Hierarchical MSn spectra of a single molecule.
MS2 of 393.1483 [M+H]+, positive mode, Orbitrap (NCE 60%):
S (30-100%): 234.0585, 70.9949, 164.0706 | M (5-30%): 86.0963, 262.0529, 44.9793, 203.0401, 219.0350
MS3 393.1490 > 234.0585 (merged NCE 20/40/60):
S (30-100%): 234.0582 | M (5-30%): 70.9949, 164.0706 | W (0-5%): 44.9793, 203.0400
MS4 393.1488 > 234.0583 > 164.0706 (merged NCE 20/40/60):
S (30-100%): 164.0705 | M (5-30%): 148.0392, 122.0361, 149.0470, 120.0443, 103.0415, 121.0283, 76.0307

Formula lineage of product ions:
C19H25N2O5S+ -(C7H13NO3)-> C12H12NO2S+
{"formula": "C19H24N2O5S", "smiles": "COc1cccc(-c2nc(CC(=O)NC(CC(C)C)C(=O)O)cs2)c1OC"}
